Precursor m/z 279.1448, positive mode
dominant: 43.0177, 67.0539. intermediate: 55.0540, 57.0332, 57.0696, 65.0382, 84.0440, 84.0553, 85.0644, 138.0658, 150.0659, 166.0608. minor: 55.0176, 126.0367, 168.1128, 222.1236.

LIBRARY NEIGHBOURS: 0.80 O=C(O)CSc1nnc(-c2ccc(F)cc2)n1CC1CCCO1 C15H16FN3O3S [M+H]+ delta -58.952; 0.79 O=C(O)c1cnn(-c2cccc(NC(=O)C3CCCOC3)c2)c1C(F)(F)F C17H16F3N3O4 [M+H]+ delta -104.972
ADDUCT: [M+H]+
NEUTRAL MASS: 278.1379
CANDIDATE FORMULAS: C11H20F2N4S (-0.5 ppm), C13H18N4O3 (-1.3 ppm), C12H22O7 (+3.5 ppm); 6 CHNOPSFCl formulas within 5 ppm
FORMULA: C13H18N4O3
FRAGMENTS: 85.0644 C5H9O+; 67.0539 C5H7+; 57.0696 C4H9+; 55.0540 C4H7+; 43.0177 C2H3O+
SMILES: O=C1CC(C(=O)Nc2cnn(CC3CCCO3)c2)CN1
INSTRUMENT: Orbitrap ID-X
COLLISION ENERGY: 60% (normalized)
